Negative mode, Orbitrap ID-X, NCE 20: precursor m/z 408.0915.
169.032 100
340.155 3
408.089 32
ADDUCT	[M-H]-
FORMULA	C22H19NO5S
SMILES	CCc1ccc(S(=O)(=O)Nc2cc3c(C(=O)O)c(C)oc3c3ccccc23)cc1
